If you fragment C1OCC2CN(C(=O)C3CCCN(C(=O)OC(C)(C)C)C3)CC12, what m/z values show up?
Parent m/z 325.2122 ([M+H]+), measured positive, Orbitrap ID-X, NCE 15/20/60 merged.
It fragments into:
44.0494 3% "C2H6N+"
67.0540 5% "C5H7+"
72.0442 4% "C3H6NO+"
84.0806 20% "C5H10N+"
110.0598 7% "C6H8NO+"
112.0755 15% "C6H10NO+"
114.0911 22% "C6H12NO+"
126.0911 8% "C7H12NO+"
128.0704 3% "C6H10NO2+"
140.0704 25% "C7H10NO2+"
158.0809 4% "C7H12NO3+"
196.1330 5% "C11H18NO2+"
223.1440 5% "C12H19N2O2+"
225.1598 57% "C12H21N2O2+"
251.1390 30% "C13H19N2O3+"
269.1496 100% "C13H21N2O4+"
